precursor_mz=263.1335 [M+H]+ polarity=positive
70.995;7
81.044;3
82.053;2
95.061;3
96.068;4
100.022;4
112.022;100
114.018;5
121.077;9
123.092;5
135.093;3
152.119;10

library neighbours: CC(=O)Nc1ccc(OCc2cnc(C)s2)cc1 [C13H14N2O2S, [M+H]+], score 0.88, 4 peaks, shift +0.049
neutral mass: 262.1252
formula: C13H18N4S
fragments: 152.119 C8H14N3+, 135.093 C8H11N2+, 123.092 C7H11N2+, 121.077 C7H9N2+, 112.022 C5H6NS+, 100.022 C4H6NS+, 96.068 C5H8N2+, 95.061 C5H7N2+
smiles: Cc1ncc(CNCC2CCc3nccn3C2)s1
name: ({5H,6H,7H,8H-imidazo[1,2-a]pyridin-6-yl}methyl)[(2-methyl-1,3-thiazol-5-yl)methyl]amine
instrument: Bruker timsTOF Pro 2
collision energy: 40 eV
ccs: 158.7
